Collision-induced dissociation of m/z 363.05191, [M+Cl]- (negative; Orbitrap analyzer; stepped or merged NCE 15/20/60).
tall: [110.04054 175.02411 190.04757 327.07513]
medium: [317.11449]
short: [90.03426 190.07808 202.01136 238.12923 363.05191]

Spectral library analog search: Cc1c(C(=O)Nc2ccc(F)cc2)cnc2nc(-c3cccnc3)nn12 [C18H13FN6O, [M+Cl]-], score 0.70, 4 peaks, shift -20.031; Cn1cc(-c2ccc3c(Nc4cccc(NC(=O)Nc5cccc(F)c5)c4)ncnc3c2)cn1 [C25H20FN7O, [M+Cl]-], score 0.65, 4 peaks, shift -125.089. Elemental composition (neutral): C15H12F4N2O2. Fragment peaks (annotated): 327.07513 C15H11F4N2O2-; 110.04054 C6H5FN-. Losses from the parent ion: ClH (hydrogen chloride) to 327.07513. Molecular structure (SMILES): COc1ccc(C(F)(F)F)cc1NC(=O)Nc1ccccc1F.
